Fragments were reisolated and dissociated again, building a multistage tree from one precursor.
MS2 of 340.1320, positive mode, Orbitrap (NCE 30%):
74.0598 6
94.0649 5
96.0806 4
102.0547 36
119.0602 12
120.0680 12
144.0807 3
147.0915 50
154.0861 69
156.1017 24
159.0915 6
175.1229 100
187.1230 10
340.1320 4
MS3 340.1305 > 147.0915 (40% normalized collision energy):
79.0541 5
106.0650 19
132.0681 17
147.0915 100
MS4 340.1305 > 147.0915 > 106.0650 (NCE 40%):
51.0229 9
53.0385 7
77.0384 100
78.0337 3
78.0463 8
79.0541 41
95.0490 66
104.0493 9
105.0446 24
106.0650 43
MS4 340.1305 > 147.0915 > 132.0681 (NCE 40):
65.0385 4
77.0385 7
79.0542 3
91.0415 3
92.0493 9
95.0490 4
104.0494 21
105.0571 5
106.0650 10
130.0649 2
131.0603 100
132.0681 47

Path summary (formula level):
C15H22N3O4S+ -(C6H11NO4S)-> C9H11N2+ -(C2H3N)-> C7H8N+
C15H22N3O4S+ -(C6H11NO4S)-> C9H11N2+ -(CH3)-> C8H8N2+
Q: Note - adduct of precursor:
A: [M+H]+
Q: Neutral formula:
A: C15H21N3O4S
Q: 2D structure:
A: COC(=O)CN1CCC(N2c3ccccc3N(C)S2(=O)=O)CC1
